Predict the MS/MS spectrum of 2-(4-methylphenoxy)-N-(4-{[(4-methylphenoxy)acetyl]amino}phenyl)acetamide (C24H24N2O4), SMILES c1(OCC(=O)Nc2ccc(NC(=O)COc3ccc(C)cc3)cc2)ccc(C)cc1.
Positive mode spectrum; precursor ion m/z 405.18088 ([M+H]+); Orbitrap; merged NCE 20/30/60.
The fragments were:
strong (>30%): 121.06431 [C8H9O+] 269.12834 [C16H17N2O2+]
medium (5-30%): 121.07525 [C7H9N2+] 161.07040 [C9H9N2O+] 162.07838 [C9H10N2O+] 163.08632 [C9H11N2O+] 298.13152 [C17H18N2O3+] 405.18137 [C24H25N2O4+]
